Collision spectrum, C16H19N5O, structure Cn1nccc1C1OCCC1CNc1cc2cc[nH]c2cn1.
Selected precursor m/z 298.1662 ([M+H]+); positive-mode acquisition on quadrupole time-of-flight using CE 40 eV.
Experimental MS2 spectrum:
Strong (above 30% of base peak) | 146.072
Medium (5-30%) | 117.045,119.061
Weak (below 5%) | 153.102
Ion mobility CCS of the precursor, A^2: 166.7
